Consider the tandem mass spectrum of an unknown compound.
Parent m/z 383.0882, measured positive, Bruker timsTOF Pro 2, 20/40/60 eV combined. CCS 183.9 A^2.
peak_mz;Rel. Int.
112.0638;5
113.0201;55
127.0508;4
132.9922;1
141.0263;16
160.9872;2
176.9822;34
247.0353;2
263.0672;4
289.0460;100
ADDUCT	[M+H]+
NEUTRAL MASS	382.0799
PRECURSOR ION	C17H17F2N2O4S+
FRAGMENTS	289.0460 C11H11F2N2O3S+; 263.0672 C10H13F2N2O2S+; 176.9822 C6H3F2O2S+; 113.0201 C6H3F2+; 112.0638 C5H8N2O+
FORMULA	C17H16F2N2O4S
RDBE	10
GROUPS	sulfonamide, carbamate, benzene ring, piperazine, aryl fluoride
SMILES	N1(C(=O)Oc2ccccc2)CCN(S(=O)(=O)c2ccc(F)c(F)c2)CC1
